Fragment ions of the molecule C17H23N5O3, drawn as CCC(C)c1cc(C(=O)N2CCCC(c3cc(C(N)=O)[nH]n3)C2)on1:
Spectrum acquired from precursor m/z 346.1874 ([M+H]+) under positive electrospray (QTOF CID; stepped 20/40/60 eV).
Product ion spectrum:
[68.013,4%] <C3H2NO+>,
[77.039,6%],
[79.055,4%],
[124.076,4%] <C7H10NO+>,
[161.071,8%] <C9H9N2O+>,
[176.082,6%] <C9H10N3O+>,
[178.098,35%] <C9H12N3O+>,
[204.077,13%] <C10H10N3O2+>,
[206.093,11%] <C10H12N3O2+>,
[273.099,31%] <C13H13N4O3+>,
[329.162,100%] <C17H21N4O3+>,
[346.189,41%] <C17H24N5O3+>
CCS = 190.9
